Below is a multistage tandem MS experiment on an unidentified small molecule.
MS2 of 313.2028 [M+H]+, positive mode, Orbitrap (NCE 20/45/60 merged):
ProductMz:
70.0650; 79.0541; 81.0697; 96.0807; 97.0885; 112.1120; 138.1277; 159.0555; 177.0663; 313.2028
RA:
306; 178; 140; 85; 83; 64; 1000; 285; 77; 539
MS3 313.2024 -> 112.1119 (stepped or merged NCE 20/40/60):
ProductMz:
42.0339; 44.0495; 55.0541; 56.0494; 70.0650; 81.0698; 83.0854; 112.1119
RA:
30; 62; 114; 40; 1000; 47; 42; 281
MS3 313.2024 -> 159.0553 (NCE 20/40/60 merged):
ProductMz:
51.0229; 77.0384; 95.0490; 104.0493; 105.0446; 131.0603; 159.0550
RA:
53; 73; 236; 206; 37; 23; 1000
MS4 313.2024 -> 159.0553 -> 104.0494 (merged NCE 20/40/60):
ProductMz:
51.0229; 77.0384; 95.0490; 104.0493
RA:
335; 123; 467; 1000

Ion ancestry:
C18H25N4O+ -(C11H11N3O)-> C7H14N+
C18H25N4O+ -(C9H18N2)-> C9H7N2O+ -(C2HNO)-> C7H6N+
1. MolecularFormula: C18H24N4O
2. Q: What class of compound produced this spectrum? Benzopyrazoles / Indazoles
3. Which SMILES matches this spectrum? CN1C2CCCC1CC(NC(=O)c1nn(C)c3ccccc13)C2
